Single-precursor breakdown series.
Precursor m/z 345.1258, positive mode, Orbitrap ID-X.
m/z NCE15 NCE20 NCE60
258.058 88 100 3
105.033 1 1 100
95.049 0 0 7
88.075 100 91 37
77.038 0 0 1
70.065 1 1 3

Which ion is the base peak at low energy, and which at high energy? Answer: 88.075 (C4H10NO+) and 105.033 (C7H5O+), respectively.
{"adduct": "[M+H]+", "fragments": "258.058 C14H12NO2S+; 105.033 C7H5O+; 88.075 C4H10NO+", "formula": "C18H20N2O3S", "smiles": "Cc1sc(NC(=O)c2ccccc2)c(C(=O)N2CCOCC2)c1C"}
